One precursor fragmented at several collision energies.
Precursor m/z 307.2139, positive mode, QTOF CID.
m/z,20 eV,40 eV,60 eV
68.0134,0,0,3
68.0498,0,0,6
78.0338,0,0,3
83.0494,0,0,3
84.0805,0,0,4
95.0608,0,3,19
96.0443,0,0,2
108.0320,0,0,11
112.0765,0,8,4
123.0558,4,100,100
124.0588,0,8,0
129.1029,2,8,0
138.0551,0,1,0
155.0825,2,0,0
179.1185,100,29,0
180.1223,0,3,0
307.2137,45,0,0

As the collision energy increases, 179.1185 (C10H15N2O+) gives way to 123.0558 (C6H7N2O+) as the dominant ion.
Which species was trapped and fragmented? [M+H]+. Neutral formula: C16H26N4O2. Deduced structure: CCc1c(C(=O)N2CC(C)C(C(N)=O)C2)cnn1CC(C)C. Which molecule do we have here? (3S,4S)-1-[5-ethyl-1-(2-methylpropyl)-1H-pyrazole-4-carbonyl]-4-methylpyrrolidine-3-carboxamide.
